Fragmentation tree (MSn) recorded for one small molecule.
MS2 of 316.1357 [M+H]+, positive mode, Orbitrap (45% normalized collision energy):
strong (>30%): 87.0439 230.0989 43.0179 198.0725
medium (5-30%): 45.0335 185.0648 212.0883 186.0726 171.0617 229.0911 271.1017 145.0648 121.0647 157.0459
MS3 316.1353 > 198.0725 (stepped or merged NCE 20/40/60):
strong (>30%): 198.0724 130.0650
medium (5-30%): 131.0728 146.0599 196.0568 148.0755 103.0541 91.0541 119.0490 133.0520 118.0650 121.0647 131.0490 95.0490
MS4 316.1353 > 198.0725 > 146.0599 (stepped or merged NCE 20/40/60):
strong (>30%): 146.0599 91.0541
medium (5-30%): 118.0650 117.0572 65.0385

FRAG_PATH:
C15H20F2NO4+ -(C5H10O3)-> C10H10F2NO+ -(CH2F2)-> C9H8NO+
formula	C15H19F2NO4
smiles	O=C(O)CCCN1CCOC(c2ccc(OC(F)F)cc2)C1
